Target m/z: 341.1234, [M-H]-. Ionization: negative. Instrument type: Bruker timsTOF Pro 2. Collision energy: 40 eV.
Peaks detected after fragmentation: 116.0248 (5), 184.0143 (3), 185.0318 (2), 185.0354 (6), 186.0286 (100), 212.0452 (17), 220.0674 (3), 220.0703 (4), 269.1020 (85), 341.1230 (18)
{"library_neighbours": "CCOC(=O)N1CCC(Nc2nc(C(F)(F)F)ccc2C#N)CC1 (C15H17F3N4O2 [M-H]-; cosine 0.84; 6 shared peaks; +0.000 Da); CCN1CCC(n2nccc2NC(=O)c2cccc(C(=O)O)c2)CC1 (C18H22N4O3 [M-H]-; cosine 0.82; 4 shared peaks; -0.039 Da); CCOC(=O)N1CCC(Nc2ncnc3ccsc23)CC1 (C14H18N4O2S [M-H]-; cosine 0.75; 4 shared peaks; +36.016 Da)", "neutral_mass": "342.1304", "formula": "C15H17F3N4O2", "fragments": "269.1020 C12H12F3N4-, 212.0452 C9H5F3N3-, 186.0286 C7H3F3N3-, 116.0248 C6H2N3-", "smiles": "COCC(=O)N1CCC(Nc2nc(C(F)(F)F)ccc2C#N)CC1"}
